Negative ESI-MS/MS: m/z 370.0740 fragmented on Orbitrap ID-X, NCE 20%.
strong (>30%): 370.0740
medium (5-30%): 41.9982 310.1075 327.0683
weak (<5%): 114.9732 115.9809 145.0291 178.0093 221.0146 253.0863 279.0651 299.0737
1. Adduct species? [M-H]-
2. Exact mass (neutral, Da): 371.0827
3. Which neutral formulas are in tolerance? C9H21ClF2N3O6P (-3.2 ppm), C19H17NO5S (-4.0 ppm), C16H19Cl2F4N (-4.8 ppm); 67 CHNOPSFCl formulas within 5 ppm
4. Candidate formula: C19H17NO5S
5. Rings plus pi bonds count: 12
6. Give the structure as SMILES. COc1cccc(C(=O)COc2ccc(CC3SC(=O)NC3=O)cc2)c1
